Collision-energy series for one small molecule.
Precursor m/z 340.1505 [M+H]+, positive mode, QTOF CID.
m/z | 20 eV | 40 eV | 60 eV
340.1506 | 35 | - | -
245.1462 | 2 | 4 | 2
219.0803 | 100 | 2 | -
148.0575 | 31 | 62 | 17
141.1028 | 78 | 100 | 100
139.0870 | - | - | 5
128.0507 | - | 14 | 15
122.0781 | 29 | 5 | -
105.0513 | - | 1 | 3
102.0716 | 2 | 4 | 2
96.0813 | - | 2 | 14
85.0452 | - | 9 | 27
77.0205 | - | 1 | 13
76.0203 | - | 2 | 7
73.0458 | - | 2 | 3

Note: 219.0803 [C8H15N2O3S+] is the top peak at low CE, replaced by 141.1028 [C7H13N2O+] once the energy is high.
Annotated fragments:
219.0803 C8H15N2O3S+; 148.0575 C6H8F2NO+; 141.1028 C7H13N2O+; 128.0507 C6H7FNO+; 122.0781 C5H10F2N+; 96.0813 C6H10N+; 85.0452 C5H6F+; 77.0205 C3H3F2+
Which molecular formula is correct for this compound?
C13H23F2N3O3S
Any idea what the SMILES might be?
CS(=O)(=O)NCC1CCCCN1C(=O)N1CCC(F)(F)CC1
